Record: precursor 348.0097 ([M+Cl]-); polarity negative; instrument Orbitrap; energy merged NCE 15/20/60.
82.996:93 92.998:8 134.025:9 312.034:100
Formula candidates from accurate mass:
C11H9ClF5N3 (-0.7 ppm), C19H8ClN3 (-1.2 ppm), C16H11NO4S (-1.9 ppm), C10H14Cl2FN3O3 (+2.2 ppm); 33 CHNOPSFCl formulas within 5 ppm
What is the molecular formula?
C16H11NO4S
Precursor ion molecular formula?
C16H11ClNO4S-
Top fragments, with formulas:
312.034 C16H10NO4S-; 134.025 C7H4NO2-; 92.998 C5HO2-; 82.996 C4H3S-
SMILES:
O=C(Oc1cccc(NC(=O)c2cccs2)c1)c1ccco1
Which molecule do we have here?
3-[(2-thienylcarbonyl)amino]phenyl 2-furoate
